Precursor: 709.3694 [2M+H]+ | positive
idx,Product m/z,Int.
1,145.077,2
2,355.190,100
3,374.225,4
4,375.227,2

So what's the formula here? C18H22N6O2
Can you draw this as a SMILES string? CC(=O)NC1(c2nc(C)no2)CCN(Cc2ccc3c(c2)ncn3C)C1
Instrument: Bruker timsTOF Pro 2
CE: 20 eV
CCS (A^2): 253.1
